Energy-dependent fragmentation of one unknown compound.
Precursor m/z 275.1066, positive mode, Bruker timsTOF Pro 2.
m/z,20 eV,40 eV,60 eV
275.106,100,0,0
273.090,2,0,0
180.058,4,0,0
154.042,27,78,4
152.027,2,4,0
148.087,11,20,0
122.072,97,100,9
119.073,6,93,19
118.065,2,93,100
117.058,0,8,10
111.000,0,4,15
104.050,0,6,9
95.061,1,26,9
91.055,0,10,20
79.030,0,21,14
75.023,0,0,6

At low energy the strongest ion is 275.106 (C14H16ClN4+), but at high energy 118.065 (C8H8N+) outgrows it.
Adduct	[M+H]+
Fragments	154.042 C8H9ClN+; 148.087 C8H10N3+; 122.072 C6H8N3+; 119.073 C8H9N+; 118.065 C8H8N+; 111.000 C6H4Cl+; 79.030 C4H3N2+
Formula	C14H15ClN4
Smiles	Clc1cccc(N2CCN(c3cnccn3)CC2)c1
